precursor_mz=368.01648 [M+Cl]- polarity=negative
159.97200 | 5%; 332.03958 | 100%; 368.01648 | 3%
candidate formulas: C13H17Cl2N3OS (+0.4 ppm), C14H14F3NOS2 (+0.6 ppm), C15H10F2N3O2P (-2.4 ppm); 45 CHNOPSFCl formulas within 5 ppm
formula: C13H17Cl2N3OS
fragments: 332.03958 C13H16Cl2N3OS-, 159.97200 C6H4Cl2N-
neutral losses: ClH (hydrogen chloride) to 332.03958
smiles: S=C(NCCN1CCOCC1)Nc1ccc(Cl)c(Cl)c1
name: N-(3,4-dichlorophenyl)-N'-[2-(4-morpholinyl)ethyl]thiourea
instrument: Orbitrap ID-X
collision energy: NCE 15%
